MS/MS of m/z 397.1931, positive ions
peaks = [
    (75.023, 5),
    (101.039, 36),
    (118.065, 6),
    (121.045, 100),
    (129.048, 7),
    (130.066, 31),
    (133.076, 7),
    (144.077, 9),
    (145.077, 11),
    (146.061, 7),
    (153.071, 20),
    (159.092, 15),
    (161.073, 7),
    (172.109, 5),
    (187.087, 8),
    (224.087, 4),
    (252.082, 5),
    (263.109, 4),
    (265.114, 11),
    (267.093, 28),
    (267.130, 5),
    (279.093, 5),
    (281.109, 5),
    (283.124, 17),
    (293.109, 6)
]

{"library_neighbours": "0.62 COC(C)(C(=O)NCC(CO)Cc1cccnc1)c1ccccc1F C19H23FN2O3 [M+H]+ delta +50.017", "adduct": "[M+H]+", "formula": "C23H25FN2O3", "smiles": "COC(C)(C(=O)Nc1ccc2c(c1)CCC(=O)N2CC1CC1)c1ccccc1F", "instrument": "Bruker timsTOF Pro 2", "collision_energy": "60 eV", "ccs": "205.4"}
